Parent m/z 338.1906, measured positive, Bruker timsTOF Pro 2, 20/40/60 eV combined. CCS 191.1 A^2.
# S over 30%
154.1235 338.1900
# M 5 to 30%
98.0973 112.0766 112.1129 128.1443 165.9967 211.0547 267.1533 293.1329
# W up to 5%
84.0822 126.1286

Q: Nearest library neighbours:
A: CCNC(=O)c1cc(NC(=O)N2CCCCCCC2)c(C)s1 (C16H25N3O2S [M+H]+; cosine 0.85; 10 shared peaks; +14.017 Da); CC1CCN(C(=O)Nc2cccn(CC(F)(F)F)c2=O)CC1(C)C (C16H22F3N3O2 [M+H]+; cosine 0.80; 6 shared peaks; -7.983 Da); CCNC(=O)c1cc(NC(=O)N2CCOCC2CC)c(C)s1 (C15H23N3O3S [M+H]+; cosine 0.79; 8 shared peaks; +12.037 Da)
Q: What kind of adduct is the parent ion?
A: [M+H]+
Q: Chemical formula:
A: C17H27N3O2S
Q: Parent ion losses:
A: C2H7N (dimethylamine or ethylamine) to 293.1329
Q: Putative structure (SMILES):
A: CCNC(=O)c1cc(NC(=O)N2CCC(C(C)C)CC2)c(C)s1
